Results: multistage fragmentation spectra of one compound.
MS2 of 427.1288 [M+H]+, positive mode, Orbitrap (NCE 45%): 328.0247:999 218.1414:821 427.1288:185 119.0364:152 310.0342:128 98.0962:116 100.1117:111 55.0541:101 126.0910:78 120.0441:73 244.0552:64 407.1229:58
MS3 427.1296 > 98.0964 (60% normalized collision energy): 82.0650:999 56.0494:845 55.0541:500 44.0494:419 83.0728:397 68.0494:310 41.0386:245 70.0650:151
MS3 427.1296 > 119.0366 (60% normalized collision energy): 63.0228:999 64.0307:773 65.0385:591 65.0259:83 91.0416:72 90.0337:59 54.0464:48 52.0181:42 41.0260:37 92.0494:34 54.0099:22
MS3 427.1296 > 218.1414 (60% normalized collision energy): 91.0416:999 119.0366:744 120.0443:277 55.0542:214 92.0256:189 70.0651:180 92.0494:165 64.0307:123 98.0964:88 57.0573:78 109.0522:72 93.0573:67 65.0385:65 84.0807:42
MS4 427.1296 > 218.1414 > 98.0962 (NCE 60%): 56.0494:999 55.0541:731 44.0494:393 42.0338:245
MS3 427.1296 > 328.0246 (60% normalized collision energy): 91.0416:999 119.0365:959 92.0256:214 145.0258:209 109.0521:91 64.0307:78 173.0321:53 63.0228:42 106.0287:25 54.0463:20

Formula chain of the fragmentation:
C20H22F3N2O3S+ -(C14H10F3NO3S)-> C6H12N+
C20H22F3N2O3S+ -(C13H17F3NO2S)-> C7H5NO+
C20H22F3N2O3S+ -(C7H4F3O2S)-> C13H18N2O+ -(C7H6NO)-> C6H12N+
C20H22F3N2O3S+ -(C6H13N)-> C14H9F3NO3S+
Q: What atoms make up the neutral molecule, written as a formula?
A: C20H21F3N2O3S
Q: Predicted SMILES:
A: O=C(c1ccc(NS(=O)(=O)c2cccc(C(F)(F)F)c2)cc1)N1CCCCCC1
